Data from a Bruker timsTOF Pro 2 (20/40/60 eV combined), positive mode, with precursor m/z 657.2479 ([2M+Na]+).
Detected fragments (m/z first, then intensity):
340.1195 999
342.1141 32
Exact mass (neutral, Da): 317.1297. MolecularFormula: C14H23NO5S. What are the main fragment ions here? 340.1195 C14H23NNaO5S+.
